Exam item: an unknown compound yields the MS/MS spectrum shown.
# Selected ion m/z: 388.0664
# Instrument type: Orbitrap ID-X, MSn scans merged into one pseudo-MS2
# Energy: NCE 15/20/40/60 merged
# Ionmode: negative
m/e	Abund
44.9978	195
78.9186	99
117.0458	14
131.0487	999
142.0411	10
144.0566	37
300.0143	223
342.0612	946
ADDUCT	[M+HCOO]-
FORMULA	C17H18BrN3
SMILES	c1(Br)ccc(CNc2nc3ccccc3n2C(C)C)cc1
NAME	N-[(4-BROMOPHENYL)METHYL]-1-(PROPAN-2-YL)-1H-1,3-BENZODIAZOL-2-AMINE
